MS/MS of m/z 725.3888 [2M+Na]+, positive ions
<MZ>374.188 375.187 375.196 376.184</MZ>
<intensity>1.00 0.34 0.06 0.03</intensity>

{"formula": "C18H29N3O2S", "rdbe": "6", "instrument": "Bruker timsTOF Pro 2", "collision_energy": "40 eV", "ccs": "276.1"}
